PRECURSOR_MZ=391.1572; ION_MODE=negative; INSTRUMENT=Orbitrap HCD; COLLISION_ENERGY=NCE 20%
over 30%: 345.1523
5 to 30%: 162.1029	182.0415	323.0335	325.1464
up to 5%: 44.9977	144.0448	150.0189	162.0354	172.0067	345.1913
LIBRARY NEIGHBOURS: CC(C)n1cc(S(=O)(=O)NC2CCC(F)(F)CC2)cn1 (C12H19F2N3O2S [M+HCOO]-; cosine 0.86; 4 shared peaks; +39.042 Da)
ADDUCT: [M+HCOO]-
FORMULA: C18H20F2N4O
FRAGMENTS: 345.1523 C18H19F2N4O-; 325.1464 C18H18FN4O-; 162.1029 C9H12N3-
RDBE: 10
SMILES: O=C(NC(c1ccccc1)C(F)F)N1CCn2nc(C3CC3)cc2C1
